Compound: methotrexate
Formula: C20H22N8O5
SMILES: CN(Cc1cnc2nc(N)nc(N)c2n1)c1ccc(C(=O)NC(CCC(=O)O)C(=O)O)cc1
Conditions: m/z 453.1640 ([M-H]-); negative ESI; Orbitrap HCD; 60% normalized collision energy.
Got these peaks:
84.0449	106	C4H6NO-
106.0656	442	C7H8N-
120.0448	115	C7H6NO-
132.0434	959	C5H8O4-
133.0518	146
149.0712	454
150.0552	262
157.0386	142	C6H7NO4-
161.0712	247
174.0650	999
191.1180	522	C11H15N2O-
235.1078	119	C12H15N2O3-
